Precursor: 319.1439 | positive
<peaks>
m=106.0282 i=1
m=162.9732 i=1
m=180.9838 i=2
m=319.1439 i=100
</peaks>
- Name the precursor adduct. [M+H]+
- Which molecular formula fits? C20H18N2O2
- Identify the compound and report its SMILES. Cc1ccc(Oc2ccc(NC(=O)c3ccncc3)cc2)cc1C
- MS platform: Orbitrap ID-X
- CE: NCE 20
